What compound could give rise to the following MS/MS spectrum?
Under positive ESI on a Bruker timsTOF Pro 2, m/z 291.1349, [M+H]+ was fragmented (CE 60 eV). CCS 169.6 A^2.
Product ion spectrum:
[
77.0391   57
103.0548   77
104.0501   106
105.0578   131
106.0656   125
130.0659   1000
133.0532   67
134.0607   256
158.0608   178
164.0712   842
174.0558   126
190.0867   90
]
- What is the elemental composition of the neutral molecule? C15H18N2O4
- SMILES: CCC(=O)NC1CCc2cc(C(=O)OC)ccc2NC1=O
